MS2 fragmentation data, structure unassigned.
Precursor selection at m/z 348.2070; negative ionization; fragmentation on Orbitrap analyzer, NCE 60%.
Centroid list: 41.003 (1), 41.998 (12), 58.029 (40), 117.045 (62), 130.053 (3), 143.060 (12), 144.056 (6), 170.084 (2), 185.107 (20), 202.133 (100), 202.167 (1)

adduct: [M-H]-
formula: C22H27N3O
smiles: CC(C)CC(NC(=O)CCCc1ccccc1)c1nc2ccccc2[nH]1
